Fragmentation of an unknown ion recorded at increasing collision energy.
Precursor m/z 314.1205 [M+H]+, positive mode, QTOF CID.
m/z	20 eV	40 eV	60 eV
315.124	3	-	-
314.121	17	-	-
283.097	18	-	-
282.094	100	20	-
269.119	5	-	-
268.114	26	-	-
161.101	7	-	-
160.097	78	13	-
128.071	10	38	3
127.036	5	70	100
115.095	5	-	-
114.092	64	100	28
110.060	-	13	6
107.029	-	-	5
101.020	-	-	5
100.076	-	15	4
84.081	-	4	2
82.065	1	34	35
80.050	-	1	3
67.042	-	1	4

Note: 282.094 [C14H14F2NO3+] is the top peak at low CE, replaced by 127.036 [C7H5F2+] once the energy is high.
1. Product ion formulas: 282.094 C14H14F2NO3+; 268.114 C14H16F2NO2+; 160.097 C7H14NO3+; 128.071 C6H10NO2+; 127.036 C7H5F2+; 114.092 C6H12NO+; 110.060 C6H8NO+; 100.076 C5H10NO+
2. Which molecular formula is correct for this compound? C15H17F2NO4
3. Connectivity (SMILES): COCC1(C(=O)O)CCCN1C(=O)Cc1c(F)cccc1F
